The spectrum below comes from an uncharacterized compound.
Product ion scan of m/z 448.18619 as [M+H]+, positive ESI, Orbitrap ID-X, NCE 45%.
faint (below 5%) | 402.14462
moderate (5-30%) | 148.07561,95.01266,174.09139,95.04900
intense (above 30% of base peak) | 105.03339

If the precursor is [M+H]+, then M = 448.18619 - 1.0073 = 447.1789 Da.
There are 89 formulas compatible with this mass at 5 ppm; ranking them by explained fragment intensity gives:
C15H23F2N9O5 -0.2 ppm, 100%
C17H29N5O7S +0.3 ppm, 100%
C25H25N3O5 -1.1 ppm, 100%
Parsimony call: C25H25N3O5 (-1.1 ppm, RDBE 15) beats C15H23F2N9O5, which covers the fragments equally but needs more heteroatom kinds.
Formulas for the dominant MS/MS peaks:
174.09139 C11H12NO+, loss of C14H14N2O4
148.07561 C9H10NO+, loss of C16H16N2O4
105.03339 C7H5O+, loss of C18H21N3O4; benzoyl
95.01266 C5H3O2+, loss of C20H23N3O3
Assign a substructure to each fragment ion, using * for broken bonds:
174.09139 *CCN(CC*)C(=O)c1ccccc1
105.03339 *C(=O)c1ccccc1
95.01266 *C(=O)c1ccco1
Note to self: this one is CCOC(=O)c1ccc(N2CCN(C(=O)c3ccccc3)CC2)c(NC(=O)c2ccco2)c1, C25H25N3O5.
